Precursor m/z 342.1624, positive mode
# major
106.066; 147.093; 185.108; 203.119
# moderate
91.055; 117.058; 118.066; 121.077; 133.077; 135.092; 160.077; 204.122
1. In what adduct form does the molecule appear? [M+H]+
2. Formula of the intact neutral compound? C19H20FN3O2
3. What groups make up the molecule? amide; lactam; aniline nitrogen; benzene ring; aryl fluoride
4. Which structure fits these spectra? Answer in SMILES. CC(Nc1cccc(N2CCCC2=O)c1)C(=O)Nc1ccccc1F
5. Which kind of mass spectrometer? Bruker timsTOF Pro 2
6. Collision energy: 60 eV
7. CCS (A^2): 184.4
